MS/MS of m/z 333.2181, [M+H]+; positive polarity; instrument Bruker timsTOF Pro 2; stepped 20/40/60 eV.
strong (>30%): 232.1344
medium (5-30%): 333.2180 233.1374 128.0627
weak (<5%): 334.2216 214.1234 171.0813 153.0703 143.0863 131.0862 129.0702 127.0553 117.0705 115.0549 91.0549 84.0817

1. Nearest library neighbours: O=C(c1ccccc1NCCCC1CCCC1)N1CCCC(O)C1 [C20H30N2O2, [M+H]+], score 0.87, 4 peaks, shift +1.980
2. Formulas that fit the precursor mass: C19H28N2O3 (+2.5 ppm), C13H29N6O2P (+5.6 ppm), C14H28F4N2O2 (+6.4 ppm), C16H32N2O3S (-7.6 ppm), C14H26F2N6O (-8.4 ppm); 19 CHNOPSFCl formulas within 10 ppm
3. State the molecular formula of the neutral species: C19H28N2O3
4. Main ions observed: 232.1344 C14H18NO2+, 129.0702 C10H9+, 128.0627 C10H8+
5. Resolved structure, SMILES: CCN(CC)C(=O)C(C)N1CCC(c2ccccc2C(=O)O)CC1
6. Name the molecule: 2-{1-[1-(diethylcarbamoyl)ethyl]piperidin-4-yl}benzoic acid
